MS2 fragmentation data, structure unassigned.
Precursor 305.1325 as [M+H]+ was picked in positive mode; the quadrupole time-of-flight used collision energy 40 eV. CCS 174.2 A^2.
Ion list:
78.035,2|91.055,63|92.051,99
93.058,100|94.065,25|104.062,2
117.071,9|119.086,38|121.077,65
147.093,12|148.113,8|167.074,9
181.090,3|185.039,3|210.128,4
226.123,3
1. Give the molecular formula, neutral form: C16H20N2O2S
2. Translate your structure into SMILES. c1(S(=O)(=O)N(C)Cc2ccccn2)ccc(CCC)cc1
